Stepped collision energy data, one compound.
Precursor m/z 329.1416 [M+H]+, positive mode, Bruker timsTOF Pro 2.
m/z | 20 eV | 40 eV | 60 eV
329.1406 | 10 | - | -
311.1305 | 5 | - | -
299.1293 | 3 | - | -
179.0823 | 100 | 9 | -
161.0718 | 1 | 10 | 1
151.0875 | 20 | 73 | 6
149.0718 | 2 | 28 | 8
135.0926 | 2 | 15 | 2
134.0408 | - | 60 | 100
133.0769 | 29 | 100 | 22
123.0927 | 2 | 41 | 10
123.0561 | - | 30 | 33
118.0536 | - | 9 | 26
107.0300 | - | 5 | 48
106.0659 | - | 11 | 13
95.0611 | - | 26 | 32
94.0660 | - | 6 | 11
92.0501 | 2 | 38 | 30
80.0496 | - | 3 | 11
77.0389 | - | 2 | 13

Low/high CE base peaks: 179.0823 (C9H11N2O2+) / 134.0408 (C8H5FN+).
- Exercise: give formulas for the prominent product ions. 179.0823 C9H11N2O2+, 134.0408 C8H5FN+, 107.0300 C7H4F+, 77.0389 C6H5+
- Proposed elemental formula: C17H17FN4O2
- Write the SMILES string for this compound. Cn1cc(C(=O)NCc2cc(C#N)ccc2F)c(C2CCOC2)n1
- Which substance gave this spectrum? N-[(5-cyano-2-fluorophenyl)methyl]-1-methyl-3-(oxolan-3-yl)-1H-pyrazole-4-carboxamide
